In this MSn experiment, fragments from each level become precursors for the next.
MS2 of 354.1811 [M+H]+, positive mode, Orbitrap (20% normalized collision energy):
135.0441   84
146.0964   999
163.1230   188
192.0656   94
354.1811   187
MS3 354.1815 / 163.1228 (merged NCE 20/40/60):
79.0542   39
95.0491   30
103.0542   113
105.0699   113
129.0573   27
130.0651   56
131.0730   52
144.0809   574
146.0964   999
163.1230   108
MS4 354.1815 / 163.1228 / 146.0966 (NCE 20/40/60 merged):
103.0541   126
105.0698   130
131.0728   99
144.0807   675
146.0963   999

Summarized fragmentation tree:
C20H24N3O3+, minus C10H9NO3 gives C10H15N2+, minus H3N gives C10H12N+
Molecular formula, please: C20H23N3O3. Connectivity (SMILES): COc1ccccc1C(=O)NCC(=O)NC1CN(C)Cc2ccccc21.
